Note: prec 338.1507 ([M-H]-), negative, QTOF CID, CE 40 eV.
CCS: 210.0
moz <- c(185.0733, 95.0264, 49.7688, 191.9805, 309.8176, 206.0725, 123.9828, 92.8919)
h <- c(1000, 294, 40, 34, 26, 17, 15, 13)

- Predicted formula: C19H21N3O3
- Fragment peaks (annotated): 185.0733 C11H9N2O-; 95.0264 C4H3N2O-
- Total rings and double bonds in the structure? 11
- Structure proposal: CC(NC(=O)C1CCC1)C(=O)Nc1cccc(Oc2ccncc2)c1
